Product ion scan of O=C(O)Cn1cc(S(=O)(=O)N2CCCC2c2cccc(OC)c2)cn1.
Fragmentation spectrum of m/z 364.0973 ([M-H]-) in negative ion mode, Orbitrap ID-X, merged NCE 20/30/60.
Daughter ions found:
mz,intensity
60.9749,2
63.9620,26
64.9698,34
70.0293,6
79.0296,8
81.0454,26
117.9966,27
133.0656,4
142.9915,22
143.9998,4
145.0074,100
147.0814,5
159.0233,4
240.0697,9
288.0813,12
320.1074,37
364.0973,18
